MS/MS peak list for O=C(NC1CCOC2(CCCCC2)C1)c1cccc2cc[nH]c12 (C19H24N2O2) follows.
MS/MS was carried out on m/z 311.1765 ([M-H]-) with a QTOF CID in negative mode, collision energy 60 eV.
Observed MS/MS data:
114.036 8 C8H4N-
116.051 100 C8H6N-
141.046 21 C9H5N2-
159.056 2 C9H7N2O-
Ion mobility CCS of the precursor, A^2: 180.4
